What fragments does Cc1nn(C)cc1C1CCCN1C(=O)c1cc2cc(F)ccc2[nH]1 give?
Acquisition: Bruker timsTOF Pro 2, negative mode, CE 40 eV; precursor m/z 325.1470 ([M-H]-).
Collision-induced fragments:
134.0415	100	C8H5FN-
133.0334	38	C8H4FN-
325.1480	35	C18H18FN4O-
177.0478	17	C9H6FN2O-
162.0355	11	C9H5FNO-
203.0620	5
229.0775	4
176.0521	4	C10H7FNO-
121.0771	3	C7H9N2-
114.0361	3
256.0883	3
297.1163	2	C16H14FN4O-
